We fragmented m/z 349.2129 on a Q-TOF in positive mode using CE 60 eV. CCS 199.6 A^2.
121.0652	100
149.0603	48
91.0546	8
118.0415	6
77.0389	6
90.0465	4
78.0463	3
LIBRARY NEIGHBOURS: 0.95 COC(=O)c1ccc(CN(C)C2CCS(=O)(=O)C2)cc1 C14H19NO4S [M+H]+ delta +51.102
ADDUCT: [M+H]+
NEUTRAL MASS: 348.2049
FORMULA: C19H28N2O4
PRECURSOR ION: C19H29N2O4+
FRAGMENTS: 149.0603 C9H9O2+; 121.0652 C8H9O+; 118.0415 C8H6O+; 91.0546 C7H7+; 90.0465 C7H6+; 77.0389 C6H5+
SMILES: COC(=O)c1ccc(CNC(C)(C)C(=O)NC2CCC(O)CC2)cc1
